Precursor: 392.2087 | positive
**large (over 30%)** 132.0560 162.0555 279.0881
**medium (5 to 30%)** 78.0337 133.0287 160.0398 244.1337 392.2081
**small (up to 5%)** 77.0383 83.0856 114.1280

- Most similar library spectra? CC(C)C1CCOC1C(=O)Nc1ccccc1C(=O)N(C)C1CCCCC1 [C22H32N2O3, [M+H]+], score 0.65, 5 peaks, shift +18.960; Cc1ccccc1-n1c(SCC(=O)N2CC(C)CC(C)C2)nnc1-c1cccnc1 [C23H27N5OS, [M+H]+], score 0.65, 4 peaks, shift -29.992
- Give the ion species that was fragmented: [M+H]+
- Deduce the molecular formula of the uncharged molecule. C22H25N5O2
- For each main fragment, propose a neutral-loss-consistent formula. 279.0881 C15H11N4O2+, 244.1337 C15H18NO2+, 162.0555 C9H8NO2+, 160.0398 C9H6NO2+, 133.0287 C8H5O2+, 132.0560 C7H6N3+, 114.1280 C7H16N+, 78.0337 C5H4N+
- Which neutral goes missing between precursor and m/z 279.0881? C7H15N
- Resolved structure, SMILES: C1(N(C)C(=O)c2ccccc2C(=O)NCc2nnc3ccccn23)CCCCC1
- Compound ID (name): N1-cyclohexyl-N1-methyl-N2-({[1,2,4]triazolo[4,3-a]pyridin-3-yl}methyl)benzene-1,2-dicarboxamide
- Instrument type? Bruker timsTOF Pro 2
- Energy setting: stepped 20/40/60 eV
- CCS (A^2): 193.8
